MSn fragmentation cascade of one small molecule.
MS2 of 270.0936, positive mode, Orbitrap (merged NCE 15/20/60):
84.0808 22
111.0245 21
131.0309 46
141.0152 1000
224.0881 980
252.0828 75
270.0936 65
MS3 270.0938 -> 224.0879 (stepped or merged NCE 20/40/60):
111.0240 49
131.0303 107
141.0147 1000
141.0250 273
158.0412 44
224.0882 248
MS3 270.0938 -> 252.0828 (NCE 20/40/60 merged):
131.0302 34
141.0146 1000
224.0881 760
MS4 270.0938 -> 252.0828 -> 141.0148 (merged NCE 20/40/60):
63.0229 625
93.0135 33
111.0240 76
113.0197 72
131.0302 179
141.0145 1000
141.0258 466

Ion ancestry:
C13H14F2NO3+ -(CH2O2)-> C12H12F2NO+
C13H14F2NO3+ -(H2O)-> C13H12F2NO2+ -(C6H9NO)-> C7H3F2O+
Adduct	[M+H]+
Formula	C13H13F2NO3
Smiles	O=C(NC1(C(=O)O)CCCC1)c1cc(F)ccc1F
